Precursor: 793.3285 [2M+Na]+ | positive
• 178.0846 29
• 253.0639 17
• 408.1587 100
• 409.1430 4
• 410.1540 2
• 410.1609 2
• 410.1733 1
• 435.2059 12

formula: C22H24FNO4
precursor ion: C44H48F2N2NaO8+
smiles: Cc1ccc(-c2ccc(C(=O)N(CCC(=O)O)C3CCOCC3)c(F)c2)cc1
instrument: Bruker timsTOF Pro 2
collision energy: 60 eV
ccs: 282.0
